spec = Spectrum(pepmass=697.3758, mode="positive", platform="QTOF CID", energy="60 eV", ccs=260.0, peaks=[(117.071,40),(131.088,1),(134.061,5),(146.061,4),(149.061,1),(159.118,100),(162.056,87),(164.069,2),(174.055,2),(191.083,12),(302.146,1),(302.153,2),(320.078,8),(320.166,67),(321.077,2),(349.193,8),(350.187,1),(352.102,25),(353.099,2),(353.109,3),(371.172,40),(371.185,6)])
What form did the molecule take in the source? [2M+H]+. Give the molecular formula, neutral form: C22H24N2O2. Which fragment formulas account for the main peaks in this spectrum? 349.193 C22H25N2O2+, 320.166 C21H22NO2+, 191.083 C10H11N2O2+, 162.056 C9H8NO2+, 159.118 C12H15+, 146.061 C9H8NO+, 134.061 C8H8NO+, 117.071 C9H9+. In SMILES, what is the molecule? CC1(CNC(=O)C2CNC(=O)c3ccccc32)CCCc2ccccc21.
